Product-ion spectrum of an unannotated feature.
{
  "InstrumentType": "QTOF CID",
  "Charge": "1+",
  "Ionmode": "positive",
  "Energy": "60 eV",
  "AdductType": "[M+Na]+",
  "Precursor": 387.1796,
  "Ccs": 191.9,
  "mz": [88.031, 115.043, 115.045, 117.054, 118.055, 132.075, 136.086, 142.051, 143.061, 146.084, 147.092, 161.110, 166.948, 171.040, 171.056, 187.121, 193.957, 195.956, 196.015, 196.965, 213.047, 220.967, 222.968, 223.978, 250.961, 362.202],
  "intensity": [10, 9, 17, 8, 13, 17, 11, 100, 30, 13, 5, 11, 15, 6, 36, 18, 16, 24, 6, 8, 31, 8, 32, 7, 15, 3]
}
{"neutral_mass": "364.1899", "precursor_ion": "C21H24N4NaO2+", "formula": "C21H24N4O2", "smiles": "Cc1cccc(-c2noc(CNc3ccccc3N3CCC(O)CC3)n2)c1"}
